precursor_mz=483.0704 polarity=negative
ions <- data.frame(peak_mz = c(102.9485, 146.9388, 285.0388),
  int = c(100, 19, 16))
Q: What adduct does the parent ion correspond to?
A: [M+Cl]-
Q: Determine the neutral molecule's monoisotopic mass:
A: 448.1006
Q: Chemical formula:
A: C21H20O11
Q: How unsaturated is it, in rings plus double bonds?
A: 12
Q: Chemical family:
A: Flavonoids / Flavonoid glycosides
Q: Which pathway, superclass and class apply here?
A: Shikimates and Phenylpropanoids / Flavonoids / Flavones
Q: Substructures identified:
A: phenol, alcohol, glycoside, benzene ring
Q: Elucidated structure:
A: O=c1cc(-c2ccc(O)c(O)c2)oc2cc(OC3OC(CO)C(O)C(O)C3O)cc(O)c12
Q: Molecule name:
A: Cynaroside
Q: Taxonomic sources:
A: Cynara cardunculus, Olea europaea, Daucus carota, Sedum sarmentosum and others
Q: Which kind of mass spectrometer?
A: Orbitrap ID-X
Q: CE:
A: 60% (normalized)
